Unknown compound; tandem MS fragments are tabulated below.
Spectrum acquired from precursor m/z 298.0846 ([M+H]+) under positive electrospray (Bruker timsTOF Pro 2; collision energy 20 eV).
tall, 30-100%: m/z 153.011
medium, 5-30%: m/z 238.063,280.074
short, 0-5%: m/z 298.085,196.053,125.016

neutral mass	297.0768
precursor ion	C14H17ClNO4+
fragments	280.074 C14H15ClNO3+; 238.063 C12H13ClNO2+; 153.011 C8H6ClO+
formula	C14H16ClNO4
smiles	Cc1cccc(C(=O)N2CCOCC2CC(=O)O)c1Cl
